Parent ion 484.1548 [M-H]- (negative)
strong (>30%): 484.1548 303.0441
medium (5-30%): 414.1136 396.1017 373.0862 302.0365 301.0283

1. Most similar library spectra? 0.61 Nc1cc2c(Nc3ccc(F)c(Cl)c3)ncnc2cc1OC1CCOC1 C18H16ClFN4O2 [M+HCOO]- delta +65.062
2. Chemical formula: C24H25ClFN5O3
3. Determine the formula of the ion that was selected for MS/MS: C24H24ClFN5O3-
4. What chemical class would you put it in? Diazanaphthalenes / Benzodiazines
5. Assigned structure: CN(C)CC=CC(=O)Nc1cc2c(Nc3ccc(F)c(Cl)c3)ncnc2cc1OC1CCOC1
6. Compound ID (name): Afatinib
7. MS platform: Orbitrap ID-X
8. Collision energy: NCE 20/30/60 merged
